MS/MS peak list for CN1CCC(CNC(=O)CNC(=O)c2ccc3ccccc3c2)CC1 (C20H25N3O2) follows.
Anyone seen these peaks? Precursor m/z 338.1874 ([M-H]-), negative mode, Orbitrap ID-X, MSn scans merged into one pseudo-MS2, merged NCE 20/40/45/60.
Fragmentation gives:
{41.9983, 8} CNO-|{157.0656, 3} C11H9O-|{166.0660, 5} C12H8N-|{182.0609, 11} C12H8NO-|{182.1295, 7} C9H16N3O-|{184.0764, 10} C12H10NO-|{210.0558, 7} C13H8NO2-|{210.1246, 21} C10H16N3O2-|{338.1870, 100} C20H24N3O2-
